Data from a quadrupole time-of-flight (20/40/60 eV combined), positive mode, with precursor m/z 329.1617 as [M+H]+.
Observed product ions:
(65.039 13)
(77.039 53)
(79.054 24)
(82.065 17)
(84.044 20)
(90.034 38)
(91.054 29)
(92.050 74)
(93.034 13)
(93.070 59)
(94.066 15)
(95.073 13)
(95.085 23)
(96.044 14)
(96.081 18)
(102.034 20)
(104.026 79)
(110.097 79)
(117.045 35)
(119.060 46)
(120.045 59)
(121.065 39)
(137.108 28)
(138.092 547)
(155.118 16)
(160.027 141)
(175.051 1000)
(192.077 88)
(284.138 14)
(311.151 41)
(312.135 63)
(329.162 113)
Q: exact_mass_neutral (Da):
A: 328.1535
Q: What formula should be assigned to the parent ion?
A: C17H21N4O3+
Q: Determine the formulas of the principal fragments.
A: 175.051 C9H7N2O2+; 160.027 C8H4N2O2+; 138.092 C8H12NO+
Q: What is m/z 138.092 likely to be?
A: C8H12NO+
Q: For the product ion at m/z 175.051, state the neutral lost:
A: C8H14N2O
Q: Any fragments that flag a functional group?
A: 77.039 = phenyl
Q: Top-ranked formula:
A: C17H20N4O3
Q: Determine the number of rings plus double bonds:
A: 10
Q: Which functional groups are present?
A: amide; lactam; methoxy; benzene ring; pyrazole
Q: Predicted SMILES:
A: C1CC1C1NC(=O)CCC1NC(=O)c1n[nH]c2c(OC)cccc12
